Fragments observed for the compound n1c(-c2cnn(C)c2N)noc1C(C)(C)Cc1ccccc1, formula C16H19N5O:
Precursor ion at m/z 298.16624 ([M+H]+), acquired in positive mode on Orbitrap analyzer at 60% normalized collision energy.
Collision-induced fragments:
| m/z (Th) | INTENSITY % |
| :-: | :-: |
| 91.05403 | 10 |
| 123.06632 | 100 |
| 175.06164 | 2 |
| 192.08803 | 10 |
| 206.10377 | 17 |
| 207.11156 | 4 |
